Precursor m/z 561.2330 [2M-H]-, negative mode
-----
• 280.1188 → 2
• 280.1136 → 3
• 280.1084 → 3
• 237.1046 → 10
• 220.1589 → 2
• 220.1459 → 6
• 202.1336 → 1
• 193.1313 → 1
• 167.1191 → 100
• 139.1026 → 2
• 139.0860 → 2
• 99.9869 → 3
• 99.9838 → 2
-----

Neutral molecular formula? C13H19N3O2S
Elemental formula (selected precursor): C26H37N6O4S2-
Which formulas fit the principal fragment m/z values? 167.1191 C9H15N2O-
Name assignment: 1-cyclopropyl-N-[(2-oxo-2,3-dihydro-1,3-thiazol-4-yl)methyl]piperidine-4-carboxamide
Can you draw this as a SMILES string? O=C(NCc1csc(=O)[nH]1)C1CCN(C2CC2)CC1
Instrument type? Bruker timsTOF Pro 2
Energy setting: 60 eV
Collision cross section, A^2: 241.6
